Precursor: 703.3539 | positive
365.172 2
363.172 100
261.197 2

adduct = [2M+Na]+
formula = C17H28N2O3S
smiles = CC(CS(C)(=O)=O)N(C)C(=O)NCC(C)(C)Cc1ccccc1
instrument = Bruker timsTOF Pro 2
collision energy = 40 eV
ccs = 257.7
